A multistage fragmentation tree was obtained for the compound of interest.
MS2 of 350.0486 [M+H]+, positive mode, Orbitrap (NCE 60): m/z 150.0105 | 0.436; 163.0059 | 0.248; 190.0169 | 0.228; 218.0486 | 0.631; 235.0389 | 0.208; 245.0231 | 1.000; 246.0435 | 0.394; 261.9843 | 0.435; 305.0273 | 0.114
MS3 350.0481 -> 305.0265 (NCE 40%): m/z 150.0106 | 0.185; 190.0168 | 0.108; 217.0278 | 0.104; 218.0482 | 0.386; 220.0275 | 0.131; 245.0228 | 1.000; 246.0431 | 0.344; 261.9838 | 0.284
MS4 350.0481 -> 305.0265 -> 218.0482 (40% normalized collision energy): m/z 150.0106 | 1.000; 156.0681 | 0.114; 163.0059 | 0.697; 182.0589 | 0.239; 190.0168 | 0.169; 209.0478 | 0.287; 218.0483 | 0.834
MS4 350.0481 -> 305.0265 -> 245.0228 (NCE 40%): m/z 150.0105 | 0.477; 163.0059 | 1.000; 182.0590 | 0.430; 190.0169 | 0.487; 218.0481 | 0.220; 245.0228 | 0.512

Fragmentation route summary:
C14H13ClN5O2S+ -(CH3NO)-> C13H10ClN4OS+ -(C2H4S)-> C11H6ClN4O+
Formula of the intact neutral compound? C14H12ClN5O2S. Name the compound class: Pyrazoles. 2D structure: CC(Sc1nc2c(cnn2-c2cccc(Cl)c2)c(=O)[nH]1)C(N)=O. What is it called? HS38.
